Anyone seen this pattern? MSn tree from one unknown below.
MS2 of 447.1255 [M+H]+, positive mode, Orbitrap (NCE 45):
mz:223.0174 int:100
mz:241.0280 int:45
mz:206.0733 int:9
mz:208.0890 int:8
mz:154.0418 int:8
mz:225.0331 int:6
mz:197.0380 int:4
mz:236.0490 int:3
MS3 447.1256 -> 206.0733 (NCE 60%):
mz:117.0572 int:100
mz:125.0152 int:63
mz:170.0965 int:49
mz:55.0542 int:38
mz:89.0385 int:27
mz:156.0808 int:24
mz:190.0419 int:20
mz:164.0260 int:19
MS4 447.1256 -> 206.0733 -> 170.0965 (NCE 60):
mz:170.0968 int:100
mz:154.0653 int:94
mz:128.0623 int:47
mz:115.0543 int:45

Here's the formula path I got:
C21H24ClN4O3S+ -(C9H11N3O3S)-> C12H13ClN+ -(ClH)-> C12H12N+
Question: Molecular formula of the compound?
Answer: C21H23ClN4O3S
Question: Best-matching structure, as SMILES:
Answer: Cc1ccc(Cl)cc1N1CCC(CNC(=O)c2nc(S(C)(=O)=O)n3ccccc23)C1
